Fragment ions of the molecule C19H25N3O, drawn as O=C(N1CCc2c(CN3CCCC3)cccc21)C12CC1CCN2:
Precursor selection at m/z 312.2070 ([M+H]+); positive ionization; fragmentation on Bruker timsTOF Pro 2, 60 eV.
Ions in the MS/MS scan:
INTENSE (above 30% of base peak) at m/z 82.065 [C5H8N+], 117.058 [C8H7N+], 130.066 [C9H8N+], 132.082 [C9H10N+], 168.082 [C12H10N+], 169.088 [C12H11N+].
MODERATE (5-30%) at m/z 115.055 [C9H7+], 154.065 [C11H8N+], 167.073 [C12H9N+], 184.076 [C12H10NO+], 195.105 [C14H13N+], 211.123 [C14H15N2+].
